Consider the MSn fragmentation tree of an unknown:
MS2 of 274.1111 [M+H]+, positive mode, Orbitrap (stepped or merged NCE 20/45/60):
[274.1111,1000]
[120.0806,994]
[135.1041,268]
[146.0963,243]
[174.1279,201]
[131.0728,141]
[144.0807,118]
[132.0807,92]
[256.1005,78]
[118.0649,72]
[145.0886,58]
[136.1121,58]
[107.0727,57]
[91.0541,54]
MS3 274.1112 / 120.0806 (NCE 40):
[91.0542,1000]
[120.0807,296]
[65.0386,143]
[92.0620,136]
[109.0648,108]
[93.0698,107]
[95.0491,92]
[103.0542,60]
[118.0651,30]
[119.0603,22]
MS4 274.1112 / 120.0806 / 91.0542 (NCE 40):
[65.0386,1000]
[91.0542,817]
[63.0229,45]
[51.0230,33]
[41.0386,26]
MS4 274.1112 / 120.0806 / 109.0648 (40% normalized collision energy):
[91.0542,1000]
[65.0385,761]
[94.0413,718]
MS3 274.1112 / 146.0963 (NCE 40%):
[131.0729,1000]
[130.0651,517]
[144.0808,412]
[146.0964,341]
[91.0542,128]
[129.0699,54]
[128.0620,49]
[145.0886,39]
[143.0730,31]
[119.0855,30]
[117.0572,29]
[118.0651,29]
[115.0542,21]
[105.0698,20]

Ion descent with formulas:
C12H20NO4S+, minus C4H10O4S gives C8H10N+, minus CH3N gives C7H7+
C12H20NO4S+, minus C2H8O4S gives C10H12N+
{"formula": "C12H19NO4S", "smiles": "CCN(CC(O)CS(=O)(=O)O)c1cccc(C)c1", "name": "N-Ethyl-N-(2-hydroxy-3-sulfopropyl)-3-toluidine"}
